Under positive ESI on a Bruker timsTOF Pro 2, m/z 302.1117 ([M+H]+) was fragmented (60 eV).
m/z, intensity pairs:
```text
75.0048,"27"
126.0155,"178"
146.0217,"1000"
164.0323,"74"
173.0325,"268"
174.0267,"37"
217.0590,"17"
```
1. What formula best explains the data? C13H14F3N3O2
2. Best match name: 1-{4-[5-(trifluoromethyl)pyridine-2-carbonyl]piperazin-1-yl}ethan-1-one
3. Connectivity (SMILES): CC(=O)N1CCN(C(=O)c2ccc(C(F)(F)F)cn2)CC1
